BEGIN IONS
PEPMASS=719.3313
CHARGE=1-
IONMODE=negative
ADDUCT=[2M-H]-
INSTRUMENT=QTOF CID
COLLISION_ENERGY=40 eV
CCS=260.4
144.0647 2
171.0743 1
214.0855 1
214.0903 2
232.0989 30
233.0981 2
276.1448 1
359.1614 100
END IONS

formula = C19H24N2O5
precursor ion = C38H47N4O10-
smiles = O=C(O)CC1CN(C(=O)C2CC(=O)N(CCc3ccccc3)C2)CCO1
